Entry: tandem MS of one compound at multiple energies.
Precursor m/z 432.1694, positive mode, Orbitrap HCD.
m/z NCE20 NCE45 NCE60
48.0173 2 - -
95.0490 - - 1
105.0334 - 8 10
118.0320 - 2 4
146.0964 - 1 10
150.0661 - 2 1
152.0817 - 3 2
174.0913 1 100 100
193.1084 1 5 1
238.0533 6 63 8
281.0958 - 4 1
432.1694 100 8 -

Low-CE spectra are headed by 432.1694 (C20H26N5O4S+); high-CE spectra are headed by 174.0913 (C11H12NO+).
{"adduct": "[M+H]+", "fragments": "238.0533 C11H12NO3S+; 174.0913 C11H12NO+; 105.0334 C7H5O+", "formula": "C20H25N5O4S", "smiles": "COc1ccc(N2CCN(C(=O)c3ccc(S(=O)(=O)N4CCCC4)cc3)CC2)nn1"}
